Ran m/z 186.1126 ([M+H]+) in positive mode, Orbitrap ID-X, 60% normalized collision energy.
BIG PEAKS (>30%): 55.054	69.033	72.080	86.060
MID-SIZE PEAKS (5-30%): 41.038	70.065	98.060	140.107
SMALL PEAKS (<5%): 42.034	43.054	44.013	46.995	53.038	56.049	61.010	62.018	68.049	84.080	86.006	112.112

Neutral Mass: 185.1052
Fragments: 86.060 C4H8NO+; 72.080 C4H10N+; 69.033 C4H5O+; 55.054 C4H7+; 41.038 C3H5+
Formula: C9H15NO3
Smiles: CC(C)C(C(=O)O)N1CCCC1=O
